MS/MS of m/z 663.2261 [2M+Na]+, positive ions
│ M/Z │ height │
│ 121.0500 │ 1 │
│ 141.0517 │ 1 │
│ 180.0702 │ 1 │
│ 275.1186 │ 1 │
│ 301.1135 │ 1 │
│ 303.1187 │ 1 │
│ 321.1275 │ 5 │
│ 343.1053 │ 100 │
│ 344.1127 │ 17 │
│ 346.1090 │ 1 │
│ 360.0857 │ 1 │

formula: C16H17FN2O4
smiles: OC(=O)C1CCC(C(=O)Nc2cc3c(cc2F)NC(=O)CC3)C1
instrument: Bruker timsTOF Pro 2
collision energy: stepped 20/40/60 eV
ccs: 245.6
